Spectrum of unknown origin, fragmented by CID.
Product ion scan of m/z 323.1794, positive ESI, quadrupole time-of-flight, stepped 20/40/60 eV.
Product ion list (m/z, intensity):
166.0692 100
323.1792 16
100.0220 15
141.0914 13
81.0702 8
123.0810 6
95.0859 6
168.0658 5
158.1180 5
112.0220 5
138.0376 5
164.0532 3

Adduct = [M+H]+
Formula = C17H26N2O2S
Smiles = Cc1csc(C2(NC(=O)CCC3CCC(C)O3)CCCC2)n1
